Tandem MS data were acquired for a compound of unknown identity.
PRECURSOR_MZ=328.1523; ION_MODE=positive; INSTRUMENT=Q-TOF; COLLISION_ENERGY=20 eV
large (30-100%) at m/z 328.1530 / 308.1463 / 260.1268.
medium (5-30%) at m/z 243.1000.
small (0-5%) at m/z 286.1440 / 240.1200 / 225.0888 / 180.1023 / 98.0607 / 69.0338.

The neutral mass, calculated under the [M+H]+ assumption, is 328.1523 - 1.0073 = 327.1450 Da.
Of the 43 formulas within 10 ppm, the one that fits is C17H20F3NO2 (+1.3 ppm, RDBE 7).
Reading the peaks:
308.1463 C17H20F2NO2+, loss of hydrogen fluoride (FH)
260.1268 C13H17F3NO+, loss of C4H4O
243.1000 C13H14F3O+, loss of C4H7NO
240.1200 C13H16F2NO+, loss of C4H5FO
Fragment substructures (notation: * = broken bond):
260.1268 *NCC1(c2cccc(C(F)(F)F)c2)CCOCC1
243.1000 *CC1(c2cccc(C(F)(F)F)c2)CCOCC1
Formula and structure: C17H20F3NO2; c1cc(C(F)(F)F)cc(C2(CNC(=O)C3CC3)CCOCC2)c1
